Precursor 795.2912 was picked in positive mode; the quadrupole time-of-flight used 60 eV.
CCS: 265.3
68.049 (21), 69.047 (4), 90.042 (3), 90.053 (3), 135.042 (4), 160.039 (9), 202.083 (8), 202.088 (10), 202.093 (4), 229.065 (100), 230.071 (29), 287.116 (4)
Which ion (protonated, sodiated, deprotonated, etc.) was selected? [2M+H]+. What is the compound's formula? C21H20FN3O4. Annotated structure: Cc1nnc(C2CC(O)CN2C(=O)c2cccc(COc3cccc(F)c3)c2)o1.
